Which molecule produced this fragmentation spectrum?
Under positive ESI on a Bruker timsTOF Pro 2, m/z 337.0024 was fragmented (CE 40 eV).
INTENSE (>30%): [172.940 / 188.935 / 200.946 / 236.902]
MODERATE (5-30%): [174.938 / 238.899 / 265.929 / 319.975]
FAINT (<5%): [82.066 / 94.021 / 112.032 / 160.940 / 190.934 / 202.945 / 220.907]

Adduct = [M+H]+
Formula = C11H14BrFN2O2S
Smiles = NC1CCCN(S(=O)(=O)c2ccc(F)cc2Br)C1
Name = 1-(2-bromo-4-fluorobenzenesulfonyl)piperidin-3-amine
